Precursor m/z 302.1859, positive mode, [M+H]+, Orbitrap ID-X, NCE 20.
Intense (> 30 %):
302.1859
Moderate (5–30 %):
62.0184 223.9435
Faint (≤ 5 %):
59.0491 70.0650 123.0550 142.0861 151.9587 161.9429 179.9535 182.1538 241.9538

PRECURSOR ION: C17H24N3O2+
FORMULA: C17H23N3O2
GROUPS: amide; benzene ring; imidazole
SMILES: CCOCC(=O)N1CC(n2c(C(C)C)nc3ccccc32)C1
